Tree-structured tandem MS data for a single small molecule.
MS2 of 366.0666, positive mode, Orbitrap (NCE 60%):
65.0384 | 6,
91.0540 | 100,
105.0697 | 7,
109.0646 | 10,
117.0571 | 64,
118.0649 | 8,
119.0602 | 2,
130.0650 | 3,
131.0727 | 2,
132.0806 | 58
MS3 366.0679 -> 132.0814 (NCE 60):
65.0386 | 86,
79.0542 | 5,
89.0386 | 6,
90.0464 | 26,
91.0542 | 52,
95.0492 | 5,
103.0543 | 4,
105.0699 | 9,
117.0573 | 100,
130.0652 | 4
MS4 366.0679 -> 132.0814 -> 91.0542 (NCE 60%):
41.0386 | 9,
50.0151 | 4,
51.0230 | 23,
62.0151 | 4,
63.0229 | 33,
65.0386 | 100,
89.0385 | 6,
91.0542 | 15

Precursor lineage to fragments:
C16H17ClN3O3S+ -(C7H7ClN2O3S)-> C9H10N+ -(C2H3N)-> C7H7+
Adduct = [M+H]+
Formula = C16H16ClN3O3S
Class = Benzene and substituted derivatives / Benzenesulfonamides
Name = Indapamide
Smiles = CC1Cc2ccccc2N1NC(=O)c1ccc(Cl)c(S(N)(=O)=O)c1
